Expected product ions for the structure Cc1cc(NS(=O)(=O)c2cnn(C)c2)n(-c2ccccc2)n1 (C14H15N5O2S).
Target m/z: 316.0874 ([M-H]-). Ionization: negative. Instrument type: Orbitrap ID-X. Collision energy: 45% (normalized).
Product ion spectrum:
81.0454:54[C4H5N2-] 145.0072:100[C4H5N2O2S-] 171.0796:27 316.0860:15[C14H14N5O2S-]
